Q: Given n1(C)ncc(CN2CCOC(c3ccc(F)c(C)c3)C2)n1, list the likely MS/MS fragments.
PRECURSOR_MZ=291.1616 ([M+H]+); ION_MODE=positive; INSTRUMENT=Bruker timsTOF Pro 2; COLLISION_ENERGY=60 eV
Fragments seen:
69.0451 7
96.0560 100 C4H6N3+
109.0458 8 C7H6F+
115.0550 16
123.0610 6 C8H8F+
135.0604 9 C9H8F+
137.0758 10 C9H10F+
147.0620 7 C10H8F+
148.0560 47 C9H7FN+
149.0637 71 C9H8FN+
162.0720 45 C10H9FN+
164.0878 16 C10H11FN+
